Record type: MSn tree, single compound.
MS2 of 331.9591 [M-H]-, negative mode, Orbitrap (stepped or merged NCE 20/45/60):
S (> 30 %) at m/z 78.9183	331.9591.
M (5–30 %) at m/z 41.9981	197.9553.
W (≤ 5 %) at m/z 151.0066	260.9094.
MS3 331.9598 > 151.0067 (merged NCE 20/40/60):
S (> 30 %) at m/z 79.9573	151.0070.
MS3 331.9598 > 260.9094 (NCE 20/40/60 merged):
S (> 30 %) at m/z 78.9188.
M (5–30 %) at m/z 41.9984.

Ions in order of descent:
C11H11BrNO4S- -(C4H7O)-> C7H4BrNO3S-
formula	C11H12BrNO4S
smiles	O=C(NS(=O)(=O)C1CCOC1)c1ccc(Br)cc1
